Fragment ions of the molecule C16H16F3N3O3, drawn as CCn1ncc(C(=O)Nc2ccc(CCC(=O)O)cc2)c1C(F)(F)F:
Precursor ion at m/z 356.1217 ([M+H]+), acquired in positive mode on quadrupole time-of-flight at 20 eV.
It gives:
30-100%: [296.1007; 316.1096; 336.1149; 356.1212]
5-30%: [191.0434; 276.0949; 318.1066; 338.1110]
0-5%: [298.1014; 310.1165]
Collision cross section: 182.6
